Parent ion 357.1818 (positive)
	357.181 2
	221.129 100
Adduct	[M+H]+
Neutral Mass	356.1736
Candidate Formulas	C14H30Cl2N4O2 (-0.2 ppm), C21H20N6 (-1.2 ppm), C10H25FN8O3S (-2.6 ppm), C20H24N2O4 (+2.6 ppm), C18H26F2N2OS (+3.2 ppm); 57 CHNOPSFCl formulas within 10 ppm
Formula	C20H24N2O4
Groups	amide, methoxy, benzene ring
Smiles	COc1ccc2c(c1)OCCN(C(=O)c1coc(C3CCCCC3)n1)C2
Instrument	Bruker timsTOF Pro 2
Collision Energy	20 eV
Ccs	189.4
